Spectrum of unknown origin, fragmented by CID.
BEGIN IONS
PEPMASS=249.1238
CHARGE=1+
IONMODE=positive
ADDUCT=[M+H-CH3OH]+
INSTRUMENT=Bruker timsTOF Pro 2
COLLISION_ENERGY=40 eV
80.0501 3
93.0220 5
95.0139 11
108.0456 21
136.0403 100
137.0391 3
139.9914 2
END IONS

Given [M+H-CH3OH]+, one obtains M = 249.1238 + 31.0189 = 280.1427 Da.
My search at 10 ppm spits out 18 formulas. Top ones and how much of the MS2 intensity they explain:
C14H20N2O4 +1.5 ppm, 97%
C11H21FN2O5 -2.5 ppm, 2%
C9H21ClN6O2 +4.6 ppm, 82%
C8H21N6O3P +5.2 ppm, 29%
C12H17FN6O -7.3 ppm, 20%
In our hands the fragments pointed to C14H20N2O4: +1.5 ppm, RDBE 6.
MS2 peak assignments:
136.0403 C7H6NO2+, loss of C6H11NO
108.0456 C6H6NO+, loss of C7H11NO2
95.0139 C5H3O2+, loss of C8H14N2O
93.0220 C5H3NO+, loss of C8H14NO2
80.0501 C5H6N+, loss of C8H11NO3
Substructures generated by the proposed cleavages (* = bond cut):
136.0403 *C(=O)c1ccc(OC)nc1
108.0456 *c1ccc(OC)nc1
93.0220 *Oc1ccc(*)cn1
80.0501 *c1ccc(*)nc1
Record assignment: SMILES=COCCC1COCCN1C(=O)c1ccc(OC)nc1; formula=C14H20N2O4
